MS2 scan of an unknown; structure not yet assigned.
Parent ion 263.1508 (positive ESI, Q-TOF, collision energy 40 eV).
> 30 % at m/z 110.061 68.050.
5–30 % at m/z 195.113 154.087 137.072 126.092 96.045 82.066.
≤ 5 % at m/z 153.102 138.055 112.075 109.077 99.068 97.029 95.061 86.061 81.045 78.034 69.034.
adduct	[M+H]+
fragments	195.113 C10H15N2O2+, 137.072 C7H9N2O+, 110.061 C6H8NO+, 82.066 C5H8N+, 68.050 C4H6N+
formula	C13H18N4O2
rdbe	7
smiles	Cc1noc(C)c1CC(=O)NC(C)Cn1cccn1
